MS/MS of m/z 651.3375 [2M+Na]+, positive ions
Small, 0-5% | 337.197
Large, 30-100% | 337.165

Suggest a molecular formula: C17H22N4O2
Instrument: Bruker timsTOF Pro 2
Collision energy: 20 eV
Collision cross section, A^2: 259.9
